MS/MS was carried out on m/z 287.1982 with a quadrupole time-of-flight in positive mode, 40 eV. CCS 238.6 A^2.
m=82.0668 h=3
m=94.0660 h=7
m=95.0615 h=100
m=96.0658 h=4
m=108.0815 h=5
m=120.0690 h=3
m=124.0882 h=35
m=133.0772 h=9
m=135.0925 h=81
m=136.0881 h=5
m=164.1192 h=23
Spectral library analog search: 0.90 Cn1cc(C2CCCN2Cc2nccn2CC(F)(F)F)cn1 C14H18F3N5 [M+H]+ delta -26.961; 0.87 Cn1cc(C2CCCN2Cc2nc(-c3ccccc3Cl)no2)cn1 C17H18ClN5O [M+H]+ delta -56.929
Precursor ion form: [M+H]+
What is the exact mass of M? 286.1906
Which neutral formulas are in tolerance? C17H25F3 (+0.3 ppm), C15H22N6 (+1.1 ppm), C12H23FN6O (-2.8 ppm), C14H26N2O4 (+5.8 ppm); 8 CHNOPSFCl formulas within 10 ppm
Proposed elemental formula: C15H22N6
Give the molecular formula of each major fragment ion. 135.0925 C8H11N2+; 124.0882 C6H10N3+; 95.0615 C5H7N2+
Identify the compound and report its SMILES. Cc1nnc(CN2CCCC2c2cnn(C)c2)n1C1CC1
